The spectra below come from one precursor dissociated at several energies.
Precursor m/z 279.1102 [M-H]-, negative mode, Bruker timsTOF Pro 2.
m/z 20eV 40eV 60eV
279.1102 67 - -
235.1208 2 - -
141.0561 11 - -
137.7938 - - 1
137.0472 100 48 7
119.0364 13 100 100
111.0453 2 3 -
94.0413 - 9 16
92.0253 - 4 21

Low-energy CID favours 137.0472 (C5H5N4O-), whereas high-energy CID favours 119.0364 (C5H3N4-).
formula: C12H16N4O4
smiles: Nc1nccnc1C(=O)NC1(CC(=O)O)CCOCC1
